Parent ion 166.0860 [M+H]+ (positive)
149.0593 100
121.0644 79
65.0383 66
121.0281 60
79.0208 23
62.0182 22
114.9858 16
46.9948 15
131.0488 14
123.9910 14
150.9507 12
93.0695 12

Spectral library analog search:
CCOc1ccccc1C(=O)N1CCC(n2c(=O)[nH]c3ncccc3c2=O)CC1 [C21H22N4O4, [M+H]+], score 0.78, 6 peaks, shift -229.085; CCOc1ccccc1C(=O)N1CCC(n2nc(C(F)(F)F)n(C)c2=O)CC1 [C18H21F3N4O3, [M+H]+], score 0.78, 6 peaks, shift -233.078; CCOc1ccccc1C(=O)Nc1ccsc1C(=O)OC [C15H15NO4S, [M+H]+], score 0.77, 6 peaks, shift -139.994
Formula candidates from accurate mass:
C9H11NO2 (-1.5 ppm), C4H12ClN5 (+3.6 ppm)
What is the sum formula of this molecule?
C9H11NO2
Identify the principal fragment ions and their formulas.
149.0593 C9H9O2+, 131.0488 C9H7O+, 121.0644 C8H9O+, 121.0281 C7H5O2+, 93.0695 C7H9+, 65.0383 C5H5+
Degree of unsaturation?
5
Superclass/class:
Benzenoids > Benzene and substituted derivatives > Benzoic acids and derivatives
Resolved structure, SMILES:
CCOc1ccccc1C(N)=O
Give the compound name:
2-ETHOXYBENZAMIDE
Instrument:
Orbitrap ID-X
Collision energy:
stepped or merged NCE 20/30/60
